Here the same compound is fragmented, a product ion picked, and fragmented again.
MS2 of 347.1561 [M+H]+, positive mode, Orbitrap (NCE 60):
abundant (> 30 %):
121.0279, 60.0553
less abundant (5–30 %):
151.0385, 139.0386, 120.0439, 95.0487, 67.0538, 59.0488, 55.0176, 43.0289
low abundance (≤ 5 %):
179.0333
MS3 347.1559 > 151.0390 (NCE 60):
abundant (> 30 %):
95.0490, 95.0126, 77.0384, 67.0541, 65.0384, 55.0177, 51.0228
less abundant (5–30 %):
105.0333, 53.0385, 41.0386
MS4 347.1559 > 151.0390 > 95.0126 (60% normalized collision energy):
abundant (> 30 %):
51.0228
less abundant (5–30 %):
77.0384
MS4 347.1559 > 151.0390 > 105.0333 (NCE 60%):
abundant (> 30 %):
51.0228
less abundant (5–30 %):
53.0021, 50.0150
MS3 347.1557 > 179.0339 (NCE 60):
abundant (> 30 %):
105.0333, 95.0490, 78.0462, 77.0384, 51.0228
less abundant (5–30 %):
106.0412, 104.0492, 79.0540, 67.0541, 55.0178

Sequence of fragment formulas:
C13H23N4O7+ -(C5H16N4O4)-> C8H7O3+ -(C3H4O)-> C5H3O2+
C13H23N4O7+ -(C5H16N4O4)-> C8H7O3+ -(CH2O2)-> C7H5O+
C13H23N4O7+ -(C4H16N4O3)-> C9H7O4+
{"formula": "C13H22N4O7", "class": "Carboxylic acids and derivatives / Carboxylic acid derivatives", "smiles": "COC(C(O)CO)C1OC(C(=O)O)=CC(N=C(N)N)C1NC(C)=O", "name": "Laninamivir"}
